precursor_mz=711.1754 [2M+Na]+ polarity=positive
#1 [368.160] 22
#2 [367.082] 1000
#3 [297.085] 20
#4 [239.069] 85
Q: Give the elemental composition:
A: C16H16N4O3S
Q: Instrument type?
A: Bruker timsTOF Pro 2
Q: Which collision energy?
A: 60 eV
Q: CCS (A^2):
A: 239.1
